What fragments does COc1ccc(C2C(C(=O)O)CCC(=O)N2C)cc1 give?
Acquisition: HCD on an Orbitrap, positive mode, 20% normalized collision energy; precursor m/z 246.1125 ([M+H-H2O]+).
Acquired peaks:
173.060 (1.00) "C11H9O2+"; 215.070 (0.19) "C13H11O3+";
246.113 (0.06) "C14H16NO3+"; 218.118 (0.05) "C13H16NO2+";
147.080 (0.04) "C10H11O+"; 204.102 (0.04) "C12H14NO2+";
187.075 (0.02) "C12H11O2+"
